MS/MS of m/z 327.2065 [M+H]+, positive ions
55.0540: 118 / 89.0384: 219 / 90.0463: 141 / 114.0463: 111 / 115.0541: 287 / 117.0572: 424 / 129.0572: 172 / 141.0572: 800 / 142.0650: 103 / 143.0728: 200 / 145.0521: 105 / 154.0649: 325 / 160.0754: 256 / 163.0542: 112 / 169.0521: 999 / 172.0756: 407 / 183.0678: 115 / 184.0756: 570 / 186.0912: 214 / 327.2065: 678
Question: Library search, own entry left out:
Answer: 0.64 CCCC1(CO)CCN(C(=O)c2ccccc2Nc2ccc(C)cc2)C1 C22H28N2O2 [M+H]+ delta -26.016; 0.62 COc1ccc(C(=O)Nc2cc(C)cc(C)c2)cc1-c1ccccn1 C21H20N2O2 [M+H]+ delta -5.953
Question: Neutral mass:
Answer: 326.1994
Question: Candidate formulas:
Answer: C10H24F2N8O2 (+0.6 ppm), C20H26N2O2 (-0.6 ppm), C12H28ClFN6O (-1.5 ppm), C13H26N8S (-2.7 ppm); 13 CHNOPSFCl formulas within 5 ppm
Question: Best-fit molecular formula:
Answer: C20H26N2O2
Question: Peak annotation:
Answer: 184.0756 C12H10NO+; 172.0756 C11H10NO+; 169.0521 C11H7NO+; 160.0754 C10H10NO+; 154.0649 C11H8N+; 141.0572 C10H7N+; 117.0572 C8H7N+; 89.0384 C7H5+
Question: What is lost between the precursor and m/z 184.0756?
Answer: C8H17NO
Question: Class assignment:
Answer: Cinchona alkaloids
Question: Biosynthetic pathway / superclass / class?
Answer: Alkaloids > Tryptophan alkaloids
Question: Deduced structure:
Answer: c1c(OC)ccc2nccc(C(O)C3CC4CCN3CC4CC)c12
Question: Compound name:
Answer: hydroquinidine
Question: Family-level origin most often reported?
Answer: Rubiaceae
Question: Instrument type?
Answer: Orbitrap ID-X, MSn scans merged into one pseudo-MS2
Question: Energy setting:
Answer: stepped or merged NCE 20/40/45/60
